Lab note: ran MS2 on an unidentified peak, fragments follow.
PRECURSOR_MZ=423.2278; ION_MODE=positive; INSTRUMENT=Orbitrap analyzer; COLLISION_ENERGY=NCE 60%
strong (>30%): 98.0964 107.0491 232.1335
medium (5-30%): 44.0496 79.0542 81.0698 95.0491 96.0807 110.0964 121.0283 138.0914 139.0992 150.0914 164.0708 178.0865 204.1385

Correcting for [M+H]+, the parent compound comes out at 423.2278 - 1.0073 = 422.2205 Da.
Accurate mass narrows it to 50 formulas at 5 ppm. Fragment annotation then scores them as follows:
C25H30N2O4 -0.1 ppm, 100%
C18H30N8O2S -1.7 ppm, 100%
C20H31ClN6O2 +1.9 ppm, 100%
C19H31N6O3P +2.4 ppm, 100%
C22H31FN2O5 -2.8 ppm, 100%
Equal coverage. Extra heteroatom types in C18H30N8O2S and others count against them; C25H30N2O4 stands (-0.1 ppm, RDBE 12).
MS2 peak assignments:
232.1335 C14H18NO2+, loss of C11H13NO2
204.1385 C13H18NO+, loss of C12H13NO3
150.0914 C9H12NO+, loss of C16H19NO3
110.0964 C7H12N+, loss of C18H19NO4
107.0491 C7H7O+, loss of C18H24N2O3
98.0964 C6H12N+, loss of C19H19NO4
96.0807 C6H10N+, loss of C19H21NO4
81.0698 C6H9+, loss of C19H22N2O4
79.0542 C6H7+, loss of C19H24N2O4
Hit: 2-PHENOXY-1-(3-{[4-(PYRROLIDINE-1-CARBONYL)PHENOXY]METHYL}PIPERIDIN-1-YL)ETHAN-1-ONE, C25H30N2O4, O=C(COc1ccccc1)N1CCCC(COc2ccc(C(=O)N3CCCC3)cc2)C1
